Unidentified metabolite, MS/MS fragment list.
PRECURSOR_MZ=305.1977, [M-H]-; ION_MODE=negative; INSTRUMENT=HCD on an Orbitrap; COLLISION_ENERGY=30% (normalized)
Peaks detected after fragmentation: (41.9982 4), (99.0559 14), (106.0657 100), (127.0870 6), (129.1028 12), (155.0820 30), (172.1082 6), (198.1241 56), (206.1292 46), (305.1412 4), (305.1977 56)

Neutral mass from [M-H]-: 305.1977 + 1.0073 = 306.2050 Da.
Filtering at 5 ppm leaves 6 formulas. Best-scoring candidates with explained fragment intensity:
C16H26N4O2 -2.0 ppm, 100%
C9H23FN10O +3.1 ppm, 67%
C9H26N10S -4.2 ppm, 68%
Fragment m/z 172.1082 (C7H14N3O2-) is derivable from C16H26N4O2 only; C9H26N10S lacks the atoms for it.
Fragments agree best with C16H26N4O2, which has 6 rings plus double bonds and a -2.0 ppm error.
The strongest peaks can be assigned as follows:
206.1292 C11H16N3O-, loss of C5H9NO
198.1241 C9H16N3O2-, loss of C7H9N
155.0820 C7H11N2O2-, loss of C9H14N2
106.0657 C7H8N-, loss of C9H17N3O2
99.0559 C4H7N2O-, loss of C12H18N2O
Observed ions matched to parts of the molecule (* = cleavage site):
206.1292 *NCC(=O)NCCN(C)c1ccccc1
198.1241 *CCNC(=O)CNC(=O)C(N)C(C)C
155.0820 *C(=O)CNC(=O)C(N)C(C)C
106.0657 *N(C)c1ccccc1
All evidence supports C16H26N4O2 with the connectivity CC(C)C(N)C(=O)NCC(=O)NCCN(C)c1ccccc1.
